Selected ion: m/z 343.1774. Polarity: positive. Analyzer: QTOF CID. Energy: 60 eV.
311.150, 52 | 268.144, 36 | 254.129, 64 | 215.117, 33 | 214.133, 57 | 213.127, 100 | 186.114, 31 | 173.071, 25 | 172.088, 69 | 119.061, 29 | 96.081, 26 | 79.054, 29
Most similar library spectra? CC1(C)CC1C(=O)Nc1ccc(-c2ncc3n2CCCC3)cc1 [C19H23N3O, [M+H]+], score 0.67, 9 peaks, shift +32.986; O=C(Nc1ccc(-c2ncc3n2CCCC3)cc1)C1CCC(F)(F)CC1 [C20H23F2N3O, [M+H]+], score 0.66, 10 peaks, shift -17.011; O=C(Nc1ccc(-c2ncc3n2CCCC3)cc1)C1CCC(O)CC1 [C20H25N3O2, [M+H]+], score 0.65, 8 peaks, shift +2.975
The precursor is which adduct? [M+H]+
Formula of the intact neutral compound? C18H22N4O3
Structure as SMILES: COC(=O)NCCC(=O)Nc1ccc(-c2ncc3n2CCCC3)cc1
